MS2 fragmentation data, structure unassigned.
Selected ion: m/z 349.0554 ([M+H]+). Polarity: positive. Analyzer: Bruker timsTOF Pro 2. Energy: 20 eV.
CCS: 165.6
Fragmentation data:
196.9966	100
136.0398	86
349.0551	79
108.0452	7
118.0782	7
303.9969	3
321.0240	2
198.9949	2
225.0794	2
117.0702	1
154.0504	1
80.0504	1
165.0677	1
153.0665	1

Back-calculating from [M+H]+, 349.0554 - 1.0073 yields a neutral mass of 348.0481 Da.
Allowing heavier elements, C16H17BrN2O2 fits at +2.3 ppm (RDBE 9).
MS2 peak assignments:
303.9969 C14H11BrNO2+, loss of C2H7N
196.9966 C9H10Br+, loss of C7H8N2O2
136.0398 C7H6NO2+, loss of C9H12BrN
118.0782 C9H10+, loss of C7H8BrN2O2
108.0452 C6H6NO+, loss of C10H12BrNO
Explained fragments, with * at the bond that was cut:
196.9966 *CCc1cccc(Br)c1C
136.0398 *C(=O)c1ncoc1C1CC1
118.0782 *CCc1cccc(*)c1C
108.0452 *c1ncoc1C1CC1
The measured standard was N-[2-(3-bromo-2-methylphenyl)ethyl]-5-cyclopropyl-1,3-oxazole-4-carboxamide (C16H17BrN2O2), SMILES Cc1c(Br)cccc1CCNC(=O)c1ncoc1C1CC1.
Similar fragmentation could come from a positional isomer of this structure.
